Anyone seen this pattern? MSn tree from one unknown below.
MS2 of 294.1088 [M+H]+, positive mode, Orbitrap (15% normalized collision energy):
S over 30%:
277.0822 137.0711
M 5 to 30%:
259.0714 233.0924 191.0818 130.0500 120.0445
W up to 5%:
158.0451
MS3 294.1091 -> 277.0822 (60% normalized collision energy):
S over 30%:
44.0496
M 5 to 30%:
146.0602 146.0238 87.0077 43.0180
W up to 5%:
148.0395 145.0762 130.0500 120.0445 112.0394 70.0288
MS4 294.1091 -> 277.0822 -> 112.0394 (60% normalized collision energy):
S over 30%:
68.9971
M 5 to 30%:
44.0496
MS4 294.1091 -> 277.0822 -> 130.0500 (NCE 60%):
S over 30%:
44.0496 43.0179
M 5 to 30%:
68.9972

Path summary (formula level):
C13H16N3O5+ -(H3N)-> C13H13N2O5+ -(C8H7NO3)-> C5H6NO2+
C13H16N3O5+ -(H3N)-> C13H13N2O5+ -(C8H5NO2)-> C5H8NO3+
Formula	C13H15N3O5
Class	Benzenoids > Benzene and substituted derivatives
Np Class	Alkaloids > Anthranilic acid alkaloids
Smiles	CC(NC(=O)CC(=O)O)C(=O)Nc1ccccc1C(N)=O
Name	3-[[1-(2-carbamoylanilino)-1-oxopropan-2-yl]amino]-3-oxopropanoic acid
Reported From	Penicillium chrysogenum
